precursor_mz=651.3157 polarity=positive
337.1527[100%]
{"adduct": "[2M+Na]+", "neutral_mass": "314.1630", "formula": "C18H22N2O3", "fragments": "337.1527 C18H22N2NaO3+", "instrument": "Bruker timsTOF Pro 2", "collision_energy": "20 eV", "ccs": "249.9"}
